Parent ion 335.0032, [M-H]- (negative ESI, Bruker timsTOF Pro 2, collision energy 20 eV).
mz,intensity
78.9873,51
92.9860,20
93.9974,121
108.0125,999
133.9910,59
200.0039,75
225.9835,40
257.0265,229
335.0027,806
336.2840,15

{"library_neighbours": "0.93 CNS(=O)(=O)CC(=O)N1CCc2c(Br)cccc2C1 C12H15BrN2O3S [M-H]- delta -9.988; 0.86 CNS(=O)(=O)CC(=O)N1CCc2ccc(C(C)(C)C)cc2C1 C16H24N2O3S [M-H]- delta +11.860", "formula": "C12H14Cl2N2O3S", "smiles": "CNS(=O)(=O)CC(=O)N1CCc2cc(Cl)cc(Cl)c2C1"}
